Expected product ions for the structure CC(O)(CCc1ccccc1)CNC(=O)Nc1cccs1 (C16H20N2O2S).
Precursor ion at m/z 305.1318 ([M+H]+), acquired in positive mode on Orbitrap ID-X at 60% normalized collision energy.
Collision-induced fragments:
#m/z | интенсивность
67.041 | 27
91.054 | 26
100.021 | 100
105.069 | 15
117.069 | 30
130.077 | 6
143.085 | 5
145.101 | 37
